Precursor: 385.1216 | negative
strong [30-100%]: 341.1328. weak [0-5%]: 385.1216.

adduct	[M-H]-
candidate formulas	C22H23ClO4 (+1.0 ppm), C12H18N8O7 (-2.5 ppm), C10H23ClF4N6OS (+2.6 ppm), C20H22N2O4S (-3.0 ppm), C28H18O2 (-4.7 ppm); 74 CHNOPSFCl formulas within 5 ppm
formula	C20H22N2O4S
smiles	O=C(O)c1ccc(C(=O)NC2CCN(C(=O)CCc3ccccc3)CC2)s1
instrument	Orbitrap ID-X
collision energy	15% (normalized)
